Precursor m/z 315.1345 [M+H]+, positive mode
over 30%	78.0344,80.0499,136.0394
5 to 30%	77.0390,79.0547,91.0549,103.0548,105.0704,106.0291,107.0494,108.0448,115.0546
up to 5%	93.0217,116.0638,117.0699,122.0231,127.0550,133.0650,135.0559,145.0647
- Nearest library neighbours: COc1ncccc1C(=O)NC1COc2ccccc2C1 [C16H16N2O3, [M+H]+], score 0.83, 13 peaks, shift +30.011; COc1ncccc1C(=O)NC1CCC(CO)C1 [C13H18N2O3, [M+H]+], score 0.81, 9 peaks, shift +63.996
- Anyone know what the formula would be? C17H18N2O4
- What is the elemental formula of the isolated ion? C17H19N2O4+
- Top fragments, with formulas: 136.0394 C7H6NO2+, 80.0499 C5H6N+, 78.0344 C5H4N+
- Structure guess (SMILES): c1cccc2c1OCC(CO)(NC(=O)c1cccnc1OC)C2
- MS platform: Bruker timsTOF Pro 2
- Energy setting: 60 eV
